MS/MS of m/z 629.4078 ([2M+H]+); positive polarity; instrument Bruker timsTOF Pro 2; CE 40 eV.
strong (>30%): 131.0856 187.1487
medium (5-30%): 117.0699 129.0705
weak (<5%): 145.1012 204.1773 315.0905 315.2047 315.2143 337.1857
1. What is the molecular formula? C19H26N2O2
2. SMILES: CC(C)Cc1ccc(C(NC(=O)C2CCC(=O)N2)C2CC2)cc1
